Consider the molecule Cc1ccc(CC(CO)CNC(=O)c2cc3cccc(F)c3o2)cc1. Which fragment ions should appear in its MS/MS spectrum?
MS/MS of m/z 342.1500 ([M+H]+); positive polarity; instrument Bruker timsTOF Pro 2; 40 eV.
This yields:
91.0549   3; 103.0550   2; 105.0705   46; 107.0299   5 "C7H4F+"; 117.0707   7; 128.0626   2 "C10H8+"; 129.0703   4 "C10H9+"; 130.0783   16; 143.0861   5 "C11H11+"; 145.1020   49; 163.0196   100 "C9H4FO2+"; 180.0465   2 "C9H7FNO2+"
CCS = 175.6
